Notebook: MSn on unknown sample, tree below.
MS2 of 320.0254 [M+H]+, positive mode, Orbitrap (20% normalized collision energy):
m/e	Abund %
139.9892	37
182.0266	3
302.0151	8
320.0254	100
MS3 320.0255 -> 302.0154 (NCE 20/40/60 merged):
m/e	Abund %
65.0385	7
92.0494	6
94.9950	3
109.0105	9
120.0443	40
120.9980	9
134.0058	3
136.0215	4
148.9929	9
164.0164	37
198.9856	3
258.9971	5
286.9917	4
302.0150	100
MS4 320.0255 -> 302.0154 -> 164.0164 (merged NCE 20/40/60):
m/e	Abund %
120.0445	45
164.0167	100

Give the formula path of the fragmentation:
C14H11ClN3O2S+ -(H2O)-> C14H9ClN3OS+ -(C6H3ClN2)-> C8H6NOS+
1. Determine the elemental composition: C14H10ClN3O2S
2. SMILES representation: COc1ccc2nc(NC(=O)c3cccnc3Cl)sc2c1
